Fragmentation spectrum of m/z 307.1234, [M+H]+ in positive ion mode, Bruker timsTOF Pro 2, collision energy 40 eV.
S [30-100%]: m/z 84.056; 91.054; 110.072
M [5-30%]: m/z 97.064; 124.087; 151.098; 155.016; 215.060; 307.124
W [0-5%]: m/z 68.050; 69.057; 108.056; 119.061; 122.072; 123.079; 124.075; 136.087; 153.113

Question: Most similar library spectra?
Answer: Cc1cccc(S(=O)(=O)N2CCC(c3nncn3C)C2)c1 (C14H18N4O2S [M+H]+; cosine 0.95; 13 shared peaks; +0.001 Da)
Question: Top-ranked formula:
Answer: C14H18N4O2S
Question: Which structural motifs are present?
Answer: sulfonamide; benzene ring; pyrrolidine
Question: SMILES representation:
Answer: n1ncn(C)c1C1CCN(S(=O)(=O)c2ccc(C)cc2)C1
